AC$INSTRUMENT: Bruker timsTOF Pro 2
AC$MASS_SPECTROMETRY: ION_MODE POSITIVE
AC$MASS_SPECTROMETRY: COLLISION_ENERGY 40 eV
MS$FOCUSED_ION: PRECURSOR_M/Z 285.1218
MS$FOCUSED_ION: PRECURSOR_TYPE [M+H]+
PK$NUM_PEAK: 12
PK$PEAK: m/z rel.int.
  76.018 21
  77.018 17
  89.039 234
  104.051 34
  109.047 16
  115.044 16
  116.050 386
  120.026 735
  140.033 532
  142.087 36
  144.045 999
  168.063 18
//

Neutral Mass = 284.1136
Formula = C14H15F3N2O
Name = N-ethyl-N-(3,3,3-trifluoropropyl)-1H-indole-2-carboxamide
Smiles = CCN(CCC(F)(F)F)C(=O)c1cc2ccccc2[nH]1
